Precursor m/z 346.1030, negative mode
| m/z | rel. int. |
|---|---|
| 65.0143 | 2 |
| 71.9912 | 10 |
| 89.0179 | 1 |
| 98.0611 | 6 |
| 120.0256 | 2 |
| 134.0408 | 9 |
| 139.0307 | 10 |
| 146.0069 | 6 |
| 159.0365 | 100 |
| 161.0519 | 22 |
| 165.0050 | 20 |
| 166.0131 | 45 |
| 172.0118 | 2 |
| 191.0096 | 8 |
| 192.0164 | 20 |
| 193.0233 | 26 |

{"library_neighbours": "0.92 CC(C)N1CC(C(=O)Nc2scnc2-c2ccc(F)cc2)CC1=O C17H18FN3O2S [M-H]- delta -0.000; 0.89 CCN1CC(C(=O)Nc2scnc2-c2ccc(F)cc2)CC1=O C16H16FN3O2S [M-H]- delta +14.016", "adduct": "[M-H]-", "candidate_formulas": "C17H18FN3O2S (-0.3 ppm), C11H18ClN7O4 (-1.7 ppm), C14H19F2N3O3S (-3.6 ppm), C14H17ClF3N5 (-6.3 ppm), C9H23ClFN7S2 (-7.5 ppm); 81 CHNOPSFCl formulas within 10 ppm", "formula": "C17H18FN3O2S", "fragments": "193.0233 C9H6FN2S-, 192.0164 C9H5FN2S-, 191.0096 C9H4FN2S-", "rdbe": "10", "groups": "amide; benzene ring; thiazole; aryl fluoride", "name": "N-[4-(4-fluorophenyl)-1,3-thiazol-5-yl]-3-[(2-methylcyclopropyl)formamido]propanamide", "smiles": "c1cc(F)ccc1-c1ncsc1NC(=O)CCNC(=O)C1CC1C", "instrument": "Bruker timsTOF Pro 2", "collision_energy": "60 eV", "ccs": "180.2"}
